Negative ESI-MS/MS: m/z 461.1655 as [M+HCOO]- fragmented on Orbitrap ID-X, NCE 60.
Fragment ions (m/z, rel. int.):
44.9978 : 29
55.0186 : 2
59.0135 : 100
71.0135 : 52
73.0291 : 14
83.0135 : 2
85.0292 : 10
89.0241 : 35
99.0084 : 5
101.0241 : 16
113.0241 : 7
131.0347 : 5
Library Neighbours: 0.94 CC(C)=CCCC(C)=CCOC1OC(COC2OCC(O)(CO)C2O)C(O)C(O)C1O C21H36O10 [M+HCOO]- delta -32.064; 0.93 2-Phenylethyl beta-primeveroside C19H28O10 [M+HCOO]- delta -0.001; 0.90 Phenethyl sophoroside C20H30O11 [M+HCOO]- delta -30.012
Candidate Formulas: C14H22F2N10OS (+1.5 ppm), C19H28O10 (-2.3 ppm), C21H31ClFO3P (-2.5 ppm), C22H31Cl2FO2 (-2.9 ppm); 75 CHNOPSFCl formulas within 5 ppm
Formula: C19H28O10
Fragments: 113.0241 C5H5O3-, 101.0241 C4H5O3-, 89.0241 C3H5O3-, 85.0292 C4H5O2-, 73.0291 C3H5O2-, 71.0135 C3H3O2-, 59.0135 C2H3O2-, 44.9978 CHO2-
Diagnostic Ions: 113.0241 = hexuronic-acid or hexose ring fragment; 59.0135 = acetate or sugar cross-ring ion
Class: Organooxygen compounds / Carbohydrates and carbohydrate conjugates
Groups: alcohol, glycoside, benzene ring
Smiles: c1ccccc1CCOC1OC(CO)C(O)C(O)C1OC1OCC(O)C(O)C1O
Name: Phenethyl 2-O-(beta-D-xylopyranosyl)-beta-D-glucopyranoside
